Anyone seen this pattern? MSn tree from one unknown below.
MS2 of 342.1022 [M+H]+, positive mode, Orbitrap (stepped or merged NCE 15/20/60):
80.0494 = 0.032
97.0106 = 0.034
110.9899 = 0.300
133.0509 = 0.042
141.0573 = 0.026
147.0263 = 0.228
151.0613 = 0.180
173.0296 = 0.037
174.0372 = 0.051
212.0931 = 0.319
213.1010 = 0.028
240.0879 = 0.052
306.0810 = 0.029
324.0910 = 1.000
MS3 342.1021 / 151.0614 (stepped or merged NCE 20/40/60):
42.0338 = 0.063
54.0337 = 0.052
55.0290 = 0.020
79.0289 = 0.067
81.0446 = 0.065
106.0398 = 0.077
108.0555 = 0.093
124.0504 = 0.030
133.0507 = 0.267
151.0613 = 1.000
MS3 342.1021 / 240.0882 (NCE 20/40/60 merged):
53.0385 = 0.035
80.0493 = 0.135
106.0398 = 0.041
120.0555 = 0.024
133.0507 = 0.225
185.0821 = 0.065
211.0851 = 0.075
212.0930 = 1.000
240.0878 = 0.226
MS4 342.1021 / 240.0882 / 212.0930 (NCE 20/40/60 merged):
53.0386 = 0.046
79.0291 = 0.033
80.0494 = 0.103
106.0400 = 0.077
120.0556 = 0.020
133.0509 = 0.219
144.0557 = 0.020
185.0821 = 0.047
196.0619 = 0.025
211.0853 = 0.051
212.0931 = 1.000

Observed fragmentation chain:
C16H16N5O2S+, minus C4H6OS gives C12H10N5O+, minus CO gives C11H10N5+
formula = C16H15N5O2S
smiles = Cn1cnc2c(NCC(O)c3ccc(-c4cccs4)o3)ncnc21
